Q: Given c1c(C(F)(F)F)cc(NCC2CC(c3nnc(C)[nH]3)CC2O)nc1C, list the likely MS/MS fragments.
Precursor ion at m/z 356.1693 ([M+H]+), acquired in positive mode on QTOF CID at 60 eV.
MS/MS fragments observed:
msms <- data.frame(mass_to_charge = c(77.039, 79.055, 84.057, 94.066, 96.056, 97.064, 104.050, 105.046, 106.053, 120.025, 121.076, 134.072, 140.031, 147.080, 150.104, 160.037, 162.053, 162.103, 177.064, 189.064),
  rel = c(20, 13, 11, 13, 10, 10, 7, 7, 9, 6, 11, 41, 33, 67, 7, 76, 12, 37, 11, 100))
